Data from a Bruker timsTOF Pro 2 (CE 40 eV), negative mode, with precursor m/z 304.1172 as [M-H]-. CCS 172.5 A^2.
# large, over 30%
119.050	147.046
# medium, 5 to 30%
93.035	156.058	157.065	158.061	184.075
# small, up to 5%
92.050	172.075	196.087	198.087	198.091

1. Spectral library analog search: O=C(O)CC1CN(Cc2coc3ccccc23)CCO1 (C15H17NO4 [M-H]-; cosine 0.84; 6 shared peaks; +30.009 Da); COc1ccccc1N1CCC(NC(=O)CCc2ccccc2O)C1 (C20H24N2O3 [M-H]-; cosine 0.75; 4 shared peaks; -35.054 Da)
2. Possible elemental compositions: C16H19NO5 (-6.1 ppm), C12H15F4N5 (-6.2 ppm), C9H21F2N3O4S (+7.8 ppm); 36 CHNOPSFCl formulas within 10 ppm
3. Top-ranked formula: C16H19NO5
4. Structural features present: carboxylic acid; methoxy; tertiary amine; benzene ring; morpholine; furan
5. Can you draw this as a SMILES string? COCC1COCCN1Cc1c(C(=O)O)oc2ccccc12
6. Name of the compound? 3-{[3-(methoxymethyl)morpholin-4-yl]methyl}-1-benzofuran-2-carboxylic acid
